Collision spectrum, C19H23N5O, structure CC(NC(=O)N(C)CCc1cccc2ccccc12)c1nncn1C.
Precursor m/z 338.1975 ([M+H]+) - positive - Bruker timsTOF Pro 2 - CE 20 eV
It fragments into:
s (above 30% of base peak): 153.078 [C6H9N4O+] 186.128 [C13H16N+]
m (5-30%): 110.072 [C5H8N3+] 155.086 [C12H11+] 338.198 [C19H24N5O+]
